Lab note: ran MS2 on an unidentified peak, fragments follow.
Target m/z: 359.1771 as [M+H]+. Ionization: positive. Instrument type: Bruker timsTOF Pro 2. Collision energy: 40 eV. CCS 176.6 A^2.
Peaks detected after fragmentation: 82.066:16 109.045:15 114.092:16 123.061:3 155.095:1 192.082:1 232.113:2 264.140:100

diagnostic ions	109.045 = fluorobenzyl
formula	C20H23FN2O3
groups	amide, methoxy, benzene ring, pyridine, pyrrolidine, aryl fluoride
smiles	O(CC1CC(OC)CN1C(=O)CCc1ccc(F)cc1)c1cccnc1
name	3-(4-fluorophenyl)-1-[(2S,4R)-4-methoxy-2-[(pyridin-3-yloxy)methyl]pyrrolidin-1-yl]propan-1-one
